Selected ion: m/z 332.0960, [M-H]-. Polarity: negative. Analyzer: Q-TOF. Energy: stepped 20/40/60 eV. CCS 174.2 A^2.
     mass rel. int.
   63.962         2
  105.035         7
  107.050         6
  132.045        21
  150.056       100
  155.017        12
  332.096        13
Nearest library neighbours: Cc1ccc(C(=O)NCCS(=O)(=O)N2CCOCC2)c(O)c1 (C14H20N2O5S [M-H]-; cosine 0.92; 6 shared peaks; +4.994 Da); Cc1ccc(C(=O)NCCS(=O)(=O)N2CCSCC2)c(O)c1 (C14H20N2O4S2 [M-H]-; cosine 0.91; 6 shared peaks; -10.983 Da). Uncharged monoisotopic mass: 333.1035. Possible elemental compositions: C17H19NO4S (-0.6 ppm), C15H13F2N5O2 (-1.4 ppm), C11H21F2NO6S (-7.5 ppm); 66 CHNOPSFCl formulas within 10 ppm. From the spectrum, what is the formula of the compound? C17H19NO4S. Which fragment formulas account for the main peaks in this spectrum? 155.017 C7H7O2S-; 150.056 C8H8NO2-; 132.045 C8H6NO-; 107.050 C7H7O-; 105.035 C7H5O-. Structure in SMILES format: Cc1ccc(O)c(C(=O)NCCS(=O)(=O)Cc2ccccc2)c1.
